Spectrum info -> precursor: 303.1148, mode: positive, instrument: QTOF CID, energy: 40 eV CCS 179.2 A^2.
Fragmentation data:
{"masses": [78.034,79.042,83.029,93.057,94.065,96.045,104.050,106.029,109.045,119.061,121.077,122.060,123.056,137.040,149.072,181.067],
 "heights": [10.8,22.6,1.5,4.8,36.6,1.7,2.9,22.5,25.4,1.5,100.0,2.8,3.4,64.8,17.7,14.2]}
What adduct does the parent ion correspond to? [M+H]+. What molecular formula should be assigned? C16H15FN2O3. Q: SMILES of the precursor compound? c1c(C)cc(F)cc1C(=O)OCCNC(=O)c1ccncc1.
